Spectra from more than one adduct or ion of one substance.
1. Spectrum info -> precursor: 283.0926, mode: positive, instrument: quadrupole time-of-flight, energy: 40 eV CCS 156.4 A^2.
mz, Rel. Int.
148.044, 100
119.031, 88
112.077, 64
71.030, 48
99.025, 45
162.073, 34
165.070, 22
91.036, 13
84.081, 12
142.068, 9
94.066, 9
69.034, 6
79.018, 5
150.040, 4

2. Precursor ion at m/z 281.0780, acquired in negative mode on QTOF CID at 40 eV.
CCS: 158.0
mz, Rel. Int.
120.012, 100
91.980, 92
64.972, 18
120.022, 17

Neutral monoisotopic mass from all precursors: 282.0853 from 283.0926 as [M+H]+; 282.0853 from 281.0780 as [M-H]-.
MolecularFormula:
C10H16F2N2O3S
Exercise: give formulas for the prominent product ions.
from the [M+H]+ precursor, 162.073 C7H10F2NO+, 148.044 C5H10NO2S+, 119.031 C5H5F2O+, 112.077 C6H10NO+, 71.030 C4H4F+
Resolved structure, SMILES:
CC1C(C(=O)NCCN2CCCS2(=O)=O)C1(F)F
